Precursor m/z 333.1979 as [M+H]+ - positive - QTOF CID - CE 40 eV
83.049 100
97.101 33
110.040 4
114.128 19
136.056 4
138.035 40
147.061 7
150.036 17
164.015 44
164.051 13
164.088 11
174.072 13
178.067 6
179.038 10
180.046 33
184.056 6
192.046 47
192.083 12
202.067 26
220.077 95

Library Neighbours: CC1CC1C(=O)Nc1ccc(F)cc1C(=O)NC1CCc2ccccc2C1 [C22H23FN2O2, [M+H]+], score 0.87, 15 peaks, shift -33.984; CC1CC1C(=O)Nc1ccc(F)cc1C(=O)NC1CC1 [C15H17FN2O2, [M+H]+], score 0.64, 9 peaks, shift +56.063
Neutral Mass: 332.1900
Formula: C19H25FN2O2
Smiles: CC1CC1C(=O)Nc1ccc(F)cc1C(=O)NC1CCCCCC1
